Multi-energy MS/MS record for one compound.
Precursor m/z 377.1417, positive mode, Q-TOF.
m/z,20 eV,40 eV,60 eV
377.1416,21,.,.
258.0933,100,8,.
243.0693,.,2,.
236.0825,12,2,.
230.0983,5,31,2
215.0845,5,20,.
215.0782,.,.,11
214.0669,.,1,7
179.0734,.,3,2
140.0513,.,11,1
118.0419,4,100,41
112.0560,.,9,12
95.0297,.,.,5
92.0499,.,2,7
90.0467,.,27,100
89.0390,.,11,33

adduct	[M+H]+
fragments	258.0933 C15H13FNO2+; 230.0983 C14H13FNO+; 140.0513 C7H7FNO+; 112.0560 C6H7FN+; 89.0390 C7H5+
formula	C21H17FN4O2
smiles	COc1cc(F)ccc1NC(=O)c1ccc(Cn2nnc3ccccc32)cc1
name	4-[(1H-1,2,3-benzotriazol-1-yl)methyl]-N-(4-fluoro-2-methoxyphenyl)benzamide
